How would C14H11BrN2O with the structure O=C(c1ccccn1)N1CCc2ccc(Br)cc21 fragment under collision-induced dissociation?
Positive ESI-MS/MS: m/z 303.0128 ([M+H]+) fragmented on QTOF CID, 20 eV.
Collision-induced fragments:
peak 78.035 22 C5H4N+
peak 106.030 47 C6H4NO+
peak 223.088 32 C14H11N2O+
peak 224.095 35 C14H12N2O+
peak 303.014 100 C14H12BrN2O+
Ion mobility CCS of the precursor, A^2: 160.0
